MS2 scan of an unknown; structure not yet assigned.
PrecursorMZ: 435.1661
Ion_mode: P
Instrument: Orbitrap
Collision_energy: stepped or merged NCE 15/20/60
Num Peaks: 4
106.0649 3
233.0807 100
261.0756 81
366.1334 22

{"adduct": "[M+H]+", "formula": "C23H22N4O5", "groups": "amide, methoxy, benzene ring", "name": "2-(5,7-dimethoxy-4-methyl-2-oxo-2H-chromen-3-yl)-N-[4-(1H-1,2,4-triazol-1-ylmethyl)phenyl]acetamide", "smiles": "COc1cc(OC)c2c(C)c(CC(=O)Nc3ccc(Cn4cncn4)cc3)c(=O)oc2c1"}
